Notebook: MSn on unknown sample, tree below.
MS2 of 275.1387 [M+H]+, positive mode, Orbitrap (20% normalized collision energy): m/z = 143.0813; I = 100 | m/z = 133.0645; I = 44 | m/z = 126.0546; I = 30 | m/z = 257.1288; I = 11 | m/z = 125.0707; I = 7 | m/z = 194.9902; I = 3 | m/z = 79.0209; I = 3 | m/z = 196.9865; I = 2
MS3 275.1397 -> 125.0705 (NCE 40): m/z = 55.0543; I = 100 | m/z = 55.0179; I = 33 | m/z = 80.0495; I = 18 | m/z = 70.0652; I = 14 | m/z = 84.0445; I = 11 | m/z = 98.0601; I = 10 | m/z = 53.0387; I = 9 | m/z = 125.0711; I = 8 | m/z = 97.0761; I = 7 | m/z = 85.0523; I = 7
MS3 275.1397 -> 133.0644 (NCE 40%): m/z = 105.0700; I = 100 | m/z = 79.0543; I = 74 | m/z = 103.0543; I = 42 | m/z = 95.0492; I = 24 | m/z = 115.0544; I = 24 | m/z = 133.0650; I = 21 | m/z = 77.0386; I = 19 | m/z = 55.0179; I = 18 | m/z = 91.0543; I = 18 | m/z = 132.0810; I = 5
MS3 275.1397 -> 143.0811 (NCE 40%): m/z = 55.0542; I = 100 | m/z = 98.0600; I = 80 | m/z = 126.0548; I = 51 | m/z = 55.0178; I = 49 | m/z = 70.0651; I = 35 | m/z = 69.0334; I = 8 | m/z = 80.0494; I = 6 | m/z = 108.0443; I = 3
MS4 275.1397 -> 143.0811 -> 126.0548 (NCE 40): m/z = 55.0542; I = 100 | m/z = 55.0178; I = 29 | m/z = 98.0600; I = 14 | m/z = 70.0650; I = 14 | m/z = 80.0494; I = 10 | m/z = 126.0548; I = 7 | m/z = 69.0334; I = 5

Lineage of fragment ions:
C15H19N2O3+ -(C9H10O2)-> C6H9N2O+
C15H19N2O3+ -(C6H10N2O2)-> C9H9O+
C15H19N2O3+ -(C9H8O)-> C6H11N2O2+ -(H3N)-> C6H8NO2+
1. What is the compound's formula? C15H18N2O3
2. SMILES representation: C1(NC(=O)C2CCNC(=O)C2)c2ccccc2CC1O
